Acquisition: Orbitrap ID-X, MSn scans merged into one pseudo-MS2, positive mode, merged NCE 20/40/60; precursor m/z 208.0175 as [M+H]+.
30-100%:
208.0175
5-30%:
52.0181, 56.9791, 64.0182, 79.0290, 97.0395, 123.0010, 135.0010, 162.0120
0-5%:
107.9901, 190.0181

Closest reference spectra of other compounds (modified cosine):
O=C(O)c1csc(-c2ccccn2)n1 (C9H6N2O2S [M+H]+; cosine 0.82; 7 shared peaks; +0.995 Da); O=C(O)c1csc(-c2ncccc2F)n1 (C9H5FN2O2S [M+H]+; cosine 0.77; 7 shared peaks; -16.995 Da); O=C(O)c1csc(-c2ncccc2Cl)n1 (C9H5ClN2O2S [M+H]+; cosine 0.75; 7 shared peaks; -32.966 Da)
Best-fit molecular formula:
C8H5N3O2S
Note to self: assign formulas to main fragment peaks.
162.0120 C7H4N3S+, 79.0290 C4H3N2+, 64.0182 C4H2N+
Give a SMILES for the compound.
O=C(O)c1csc(-c2cnccn2)n1
